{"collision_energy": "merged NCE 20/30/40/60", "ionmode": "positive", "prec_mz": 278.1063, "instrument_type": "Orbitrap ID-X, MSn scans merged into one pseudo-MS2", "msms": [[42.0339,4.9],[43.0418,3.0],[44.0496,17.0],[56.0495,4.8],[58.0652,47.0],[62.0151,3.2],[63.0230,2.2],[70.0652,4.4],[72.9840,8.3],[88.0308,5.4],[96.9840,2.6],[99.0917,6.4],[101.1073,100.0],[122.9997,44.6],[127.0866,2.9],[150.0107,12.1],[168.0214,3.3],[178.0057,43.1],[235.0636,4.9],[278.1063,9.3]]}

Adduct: [M+H]+
Formula: C14H16ClN3O
Smiles: CN1CCN(C(=O)c2cc3cc(Cl)ccc3[nH]2)CC1
